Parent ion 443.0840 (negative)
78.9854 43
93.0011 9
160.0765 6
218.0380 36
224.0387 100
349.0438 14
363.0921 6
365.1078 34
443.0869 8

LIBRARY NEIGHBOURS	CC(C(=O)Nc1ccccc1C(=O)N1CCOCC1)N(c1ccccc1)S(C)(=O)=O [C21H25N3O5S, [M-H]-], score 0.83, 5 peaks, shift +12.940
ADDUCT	[M-H]-
FORMULA	C22H21ClN2O4S
FRAGMENTS	224.0387 C10H10NO3S-, 218.0380 C12H9ClNO-, 78.9854 CH3O2S-
SMILES	CC(C(=O)Nc1cc(Cl)ccc1Oc1ccccc1)N(c1ccccc1)S(C)(=O)=O
INSTRUMENT	Orbitrap ID-X
COLLISION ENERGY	NCE 20%
